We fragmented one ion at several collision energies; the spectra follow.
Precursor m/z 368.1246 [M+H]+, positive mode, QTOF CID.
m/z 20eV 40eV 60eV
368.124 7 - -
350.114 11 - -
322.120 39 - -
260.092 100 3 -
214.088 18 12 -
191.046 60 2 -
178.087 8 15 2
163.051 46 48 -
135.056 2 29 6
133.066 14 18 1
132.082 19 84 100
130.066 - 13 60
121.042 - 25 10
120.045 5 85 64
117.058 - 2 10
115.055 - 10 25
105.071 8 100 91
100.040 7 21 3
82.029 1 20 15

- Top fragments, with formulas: 350.114 C19H16N3O4+, 322.120 C18H16N3O3+, 214.088 C13H12NO2+, 191.046 C9H7N2O3+, 178.087 C10H12NO2+, 163.051 C8H7N2O2+, 135.056 C7H7N2O+, 133.066 C9H9O+
- Molecular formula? C19H17N3O5
- Structure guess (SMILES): O=C(O)C1Cc2ccccc2CN1C(=O)CCc1nc(-c2ccco2)no1
